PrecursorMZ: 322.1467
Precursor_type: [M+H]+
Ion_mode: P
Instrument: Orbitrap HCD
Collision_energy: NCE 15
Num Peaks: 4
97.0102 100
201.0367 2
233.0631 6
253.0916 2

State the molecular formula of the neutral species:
C17H23NO3S
Total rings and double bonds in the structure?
7
Any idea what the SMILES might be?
c1ccc(COc2ccc(CNC(C)(C)CO)cc2OC)s1
